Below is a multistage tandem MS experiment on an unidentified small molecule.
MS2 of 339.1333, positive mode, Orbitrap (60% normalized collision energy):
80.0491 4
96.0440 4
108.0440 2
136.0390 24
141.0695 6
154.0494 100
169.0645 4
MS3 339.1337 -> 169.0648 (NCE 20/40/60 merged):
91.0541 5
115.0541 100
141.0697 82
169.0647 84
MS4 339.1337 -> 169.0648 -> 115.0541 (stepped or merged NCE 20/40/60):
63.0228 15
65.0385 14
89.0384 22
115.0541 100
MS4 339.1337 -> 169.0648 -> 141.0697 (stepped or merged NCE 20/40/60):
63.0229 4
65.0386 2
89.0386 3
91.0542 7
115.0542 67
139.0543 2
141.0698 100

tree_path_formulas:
C19H19N2O4+ -(C7H10N2O3)-> C12H9O+ -(C3H2O)-> C9H7+
C19H19N2O4+ -(C7H10N2O3)-> C12H9O+ -(CO)-> C11H9+
{"adduct": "[M+H]+", "formula": "C19H18N2O4", "smiles": "c1ccc2c(c1)C(=O)OC21CCN(C(=O)c2cccn(C)c2=O)CC1"}
